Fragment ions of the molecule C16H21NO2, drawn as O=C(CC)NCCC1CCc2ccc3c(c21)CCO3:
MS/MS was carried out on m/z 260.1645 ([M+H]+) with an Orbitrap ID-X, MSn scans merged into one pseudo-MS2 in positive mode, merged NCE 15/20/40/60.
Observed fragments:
tall (over 30%): 159.080 / 187.112 / 204.138 / 260.164. medium (5 to 30%): 91.054 / 115.054 / 133.065 / 144.057.
